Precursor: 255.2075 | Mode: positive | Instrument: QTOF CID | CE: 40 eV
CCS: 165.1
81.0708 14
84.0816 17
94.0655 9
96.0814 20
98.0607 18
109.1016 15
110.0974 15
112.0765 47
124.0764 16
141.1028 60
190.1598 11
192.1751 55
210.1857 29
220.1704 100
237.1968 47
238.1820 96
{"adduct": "[M+H]+", "candidate_formulas": "C14H26N2O2 (+3.1 ppm), C7H23FN8O (+9.2 ppm)", "formula": "C14H26N2O2", "rdbe": "3", "groups": "amide; alcohol; tertiary amine; piperidine", "smiles": "NC(=O)C1CCN(CC(O)CC2CCCC2)CC1"}
